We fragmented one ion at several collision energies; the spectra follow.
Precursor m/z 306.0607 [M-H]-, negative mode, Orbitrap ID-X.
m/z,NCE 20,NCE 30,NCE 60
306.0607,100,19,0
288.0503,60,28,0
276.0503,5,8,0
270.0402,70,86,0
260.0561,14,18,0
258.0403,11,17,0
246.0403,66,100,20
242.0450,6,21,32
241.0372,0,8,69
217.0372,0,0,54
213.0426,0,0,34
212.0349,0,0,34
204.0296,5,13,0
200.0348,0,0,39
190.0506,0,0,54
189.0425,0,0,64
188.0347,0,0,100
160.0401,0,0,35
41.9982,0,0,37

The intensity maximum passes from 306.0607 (C14H12NO7-) at low energy to 188.0347 (C10H6NO3-) at high energy.
{"formula": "C14H13NO7", "smiles": "O=C1NC2C(=CC(O)C(O)C2O)c2cc3c(c(O)c21)OCO3", "name": "Narciclasine"}
